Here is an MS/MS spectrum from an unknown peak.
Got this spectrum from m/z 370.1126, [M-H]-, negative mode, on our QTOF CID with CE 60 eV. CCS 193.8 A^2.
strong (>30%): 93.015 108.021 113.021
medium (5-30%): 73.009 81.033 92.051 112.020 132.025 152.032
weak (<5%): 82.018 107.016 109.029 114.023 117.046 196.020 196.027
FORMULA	C18H15F2N5O2
SMILES	c1c(F)cc(F)cc1C(=O)NCC(=O)Nc1cnn(Cc2ccncc2)c1
